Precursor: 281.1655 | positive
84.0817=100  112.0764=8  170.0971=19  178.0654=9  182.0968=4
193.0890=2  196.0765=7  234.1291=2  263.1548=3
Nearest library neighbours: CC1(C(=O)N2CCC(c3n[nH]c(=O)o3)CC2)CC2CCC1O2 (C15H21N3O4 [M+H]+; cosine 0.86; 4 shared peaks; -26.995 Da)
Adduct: [M+H]+
Formula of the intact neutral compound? C18H20N2O
Key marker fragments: 84.0817 = tetrahydropyridinium (piperidine type)
Connectivity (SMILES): O=C(Nc1ccccc1-c1ccccc1)C1CCCNC1
Instrument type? Bruker timsTOF Pro 2
Which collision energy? 40 eV
Collision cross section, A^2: 170.5
